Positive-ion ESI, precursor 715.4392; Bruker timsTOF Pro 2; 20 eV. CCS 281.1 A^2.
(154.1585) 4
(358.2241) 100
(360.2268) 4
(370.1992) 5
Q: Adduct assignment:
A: [2M+H]+
Q: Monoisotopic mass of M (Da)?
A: 357.2165
Q: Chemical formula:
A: C19H27N5O2
Q: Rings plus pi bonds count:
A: 9
Q: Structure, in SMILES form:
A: Cn1ncc2c(=O)[nH]c(CCC(=O)N3CCC(C4CCCCC4)C3)nc21
Q: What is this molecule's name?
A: 6-[3-(3-cyclohexylpyrrolidin-1-yl)-3-oxopropyl]-1-methyl-1H,4H,5H-pyrazolo[3,4-d]pyrimidin-4-one
